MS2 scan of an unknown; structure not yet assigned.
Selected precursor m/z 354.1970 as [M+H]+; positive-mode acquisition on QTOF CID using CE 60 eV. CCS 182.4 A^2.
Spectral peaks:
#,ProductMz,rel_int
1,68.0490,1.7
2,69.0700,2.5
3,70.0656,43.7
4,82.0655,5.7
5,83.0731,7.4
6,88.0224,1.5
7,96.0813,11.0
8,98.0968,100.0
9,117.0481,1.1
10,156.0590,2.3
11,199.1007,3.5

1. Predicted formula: C16H27N5O2S
2. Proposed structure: CCc1nsc(N2CCN(C(=O)COC3CCN(C)CC3)CC2)n1
